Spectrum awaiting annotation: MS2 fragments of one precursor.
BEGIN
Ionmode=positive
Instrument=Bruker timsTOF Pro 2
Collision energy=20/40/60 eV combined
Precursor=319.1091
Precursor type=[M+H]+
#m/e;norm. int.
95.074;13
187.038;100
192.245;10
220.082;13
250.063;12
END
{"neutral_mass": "318.1016", "precursor_ion": "C16H16FN2O4+", "fragments": "187.038 C11H7O3+", "formula": "C16H15FN2O4", "smiles": "NC(=O)C1CC(F)CN1C(=O)c1ccc(Oc2ccccc2)o1"}
